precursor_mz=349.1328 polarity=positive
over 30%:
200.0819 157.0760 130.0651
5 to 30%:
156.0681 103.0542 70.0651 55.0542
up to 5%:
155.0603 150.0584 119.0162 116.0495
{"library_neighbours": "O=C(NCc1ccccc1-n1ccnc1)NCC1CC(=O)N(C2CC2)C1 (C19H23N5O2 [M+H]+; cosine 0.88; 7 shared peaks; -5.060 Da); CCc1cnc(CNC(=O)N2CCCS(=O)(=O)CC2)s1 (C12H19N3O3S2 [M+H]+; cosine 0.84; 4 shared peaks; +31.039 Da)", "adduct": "[M+H]+", "candidate_formulas": "C16H20N4O3S (-0.3 ppm), C15H24O7S (+3.6 ppm), C11H24O12 (-3.6 ppm); 44 CHNOPSFCl formulas within 5 ppm", "formula": "C16H20N4O3S", "smiles": "CN(C(=O)NCc1ccccc1-n1ccnc1)C1CCS(=O)(=O)C1", "instrument": "Orbitrap ID-X", "collision_energy": "60% (normalized)"}
